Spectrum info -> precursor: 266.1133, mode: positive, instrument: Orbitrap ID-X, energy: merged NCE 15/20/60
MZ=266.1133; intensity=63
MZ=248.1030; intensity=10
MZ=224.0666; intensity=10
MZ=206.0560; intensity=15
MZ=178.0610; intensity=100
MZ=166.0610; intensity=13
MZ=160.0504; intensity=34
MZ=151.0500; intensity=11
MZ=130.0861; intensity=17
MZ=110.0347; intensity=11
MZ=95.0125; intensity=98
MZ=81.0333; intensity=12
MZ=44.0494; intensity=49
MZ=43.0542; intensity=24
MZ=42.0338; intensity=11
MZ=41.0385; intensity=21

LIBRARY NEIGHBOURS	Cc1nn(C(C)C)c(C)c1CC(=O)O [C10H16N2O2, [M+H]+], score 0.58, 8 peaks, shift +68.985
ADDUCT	[M+H]+
CANDIDATE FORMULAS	C10H17F2N3OS (-0.1 ppm), C12H15N3O4 (-0.9 ppm), C7H16ClN7O2 (+2.4 ppm), C7H15F4N3O3 (+4.0 ppm), C13H16FN3S (+4.3 ppm); 6 CHNOPSFCl formulas within 5 ppm
FORMULA	C12H15N3O4
PRECURSOR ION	C12H16N3O4+
GROUPS	amide; furan
SMILES	CCCOCC(=O)NCc1noc(-c2ccco2)n1
